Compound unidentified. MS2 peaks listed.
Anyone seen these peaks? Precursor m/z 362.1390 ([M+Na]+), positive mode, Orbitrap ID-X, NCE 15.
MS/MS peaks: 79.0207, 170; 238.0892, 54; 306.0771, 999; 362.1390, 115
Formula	C17H25NO4S
Smiles	C=CC(C)C(NS(=O)(=O)c1ccc(C)cc1)C(=O)OC(C)(C)C
